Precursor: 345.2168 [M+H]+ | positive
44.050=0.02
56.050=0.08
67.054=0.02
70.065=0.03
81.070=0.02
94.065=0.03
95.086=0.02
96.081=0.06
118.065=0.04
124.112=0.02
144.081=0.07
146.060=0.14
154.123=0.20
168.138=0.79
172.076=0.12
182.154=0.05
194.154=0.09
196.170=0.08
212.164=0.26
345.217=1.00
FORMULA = C20H28N2O3
FRAGMENTS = 212.164 C12H22NO2+; 196.170 C12H22NO+; 194.154 C12H20NO+; 172.076 C11H10NO+; 168.138 C10H18NO+; 154.123 C9H16NO+; 146.060 C9H8NO+; 56.050 C3H6N+
GROUPS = alcohol; tertiary amine; benzene ring; indole; piperidine
SMILES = OC(COc1ccc2cc[nH]c2c1)CN1CCC2(CCOCC2)CC1
INSTRUMENT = Orbitrap ID-X
COLLISION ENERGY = NCE 20/45/60 merged
